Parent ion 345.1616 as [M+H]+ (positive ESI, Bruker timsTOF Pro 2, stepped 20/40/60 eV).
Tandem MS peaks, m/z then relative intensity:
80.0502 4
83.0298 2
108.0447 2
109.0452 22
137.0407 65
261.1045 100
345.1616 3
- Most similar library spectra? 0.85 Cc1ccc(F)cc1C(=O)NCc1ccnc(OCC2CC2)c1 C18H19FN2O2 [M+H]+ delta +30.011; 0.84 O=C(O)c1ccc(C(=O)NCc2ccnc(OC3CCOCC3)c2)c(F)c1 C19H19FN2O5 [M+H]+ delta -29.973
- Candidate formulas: C19H21FN2O3 (+2.0 ppm), C15H25F4O2P (+4.3 ppm), C14H21F5N2O2 (+5.8 ppm); 64 CHNOPSFCl formulas within 10 ppm
- Top-ranked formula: C19H21FN2O3
- Do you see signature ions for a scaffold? 109.0452 = fluorobenzyl
- Total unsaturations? 10
- Substance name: 3-fluoro-4-methyl-N-{[2-(oxan-4-yloxy)pyridin-4-yl]methyl}benzamide
- What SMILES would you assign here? Cc1ccc(C(=O)NCc2ccnc(OC3CCOCC3)c2)cc1F
